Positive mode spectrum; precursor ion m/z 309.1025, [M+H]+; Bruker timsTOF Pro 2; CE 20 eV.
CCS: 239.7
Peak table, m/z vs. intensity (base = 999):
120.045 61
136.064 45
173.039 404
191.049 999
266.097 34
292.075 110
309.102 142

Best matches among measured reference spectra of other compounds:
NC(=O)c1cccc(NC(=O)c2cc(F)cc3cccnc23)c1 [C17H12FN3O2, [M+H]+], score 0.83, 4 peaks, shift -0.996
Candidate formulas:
C13H16N4O3S (+3.0 ppm), C13H16F4N2S (-5.9 ppm), C9H20Cl2F2N4O (-9.7 ppm); 55 CHNOPSFCl formulas within 10 ppm
Candidate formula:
C13H16N4O3S
Neutral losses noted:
H3N (ammonia) to 292.075, CHNO (isocyanic acid) to 266.097
Groups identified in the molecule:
amide, aniline nitrogen, sulfonamide, benzene ring, imidazole
Please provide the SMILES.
CCn1cc(S(=O)(=O)Nc2ccc(C(N)=O)cc2)nc1C
Which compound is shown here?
4-(1-ethyl-2-methyl-1H-imidazole-4-sulfonamido)benzamide
